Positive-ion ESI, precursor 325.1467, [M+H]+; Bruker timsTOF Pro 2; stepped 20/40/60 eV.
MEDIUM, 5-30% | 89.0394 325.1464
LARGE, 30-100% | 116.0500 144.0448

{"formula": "C18H17FN4O", "smiles": "O=C(NC1CCN(c2ncccc2F)C1)c1ccc2[nH]ccc2c1"}
